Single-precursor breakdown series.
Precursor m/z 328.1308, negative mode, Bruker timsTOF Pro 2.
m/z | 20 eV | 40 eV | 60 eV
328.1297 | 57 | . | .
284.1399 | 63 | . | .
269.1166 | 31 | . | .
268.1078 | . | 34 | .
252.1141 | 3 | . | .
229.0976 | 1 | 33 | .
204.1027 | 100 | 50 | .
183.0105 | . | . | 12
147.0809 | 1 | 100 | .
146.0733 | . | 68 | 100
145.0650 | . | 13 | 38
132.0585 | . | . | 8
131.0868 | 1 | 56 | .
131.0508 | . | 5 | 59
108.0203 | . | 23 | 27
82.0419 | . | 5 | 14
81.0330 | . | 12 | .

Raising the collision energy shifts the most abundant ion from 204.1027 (C12H14NO2-) to 146.0733 (C8H8N3-).
1. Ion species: [M-H]-
2. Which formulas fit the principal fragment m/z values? 284.1399 C16H18N3O2-; 268.1078 C15H14N3O2-; 204.1027 C12H14NO2-; 147.0809 C10H11O-; 146.0733 C8H8N3-; 145.0650 C10H9O-; 131.0868 C10H11-; 131.0508 C9H7O-
3. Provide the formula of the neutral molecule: C17H19N3O4
4. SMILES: COc1cc(C2(C(=O)Nc3ccn(CC(=O)O)n3)CC2)ccc1C
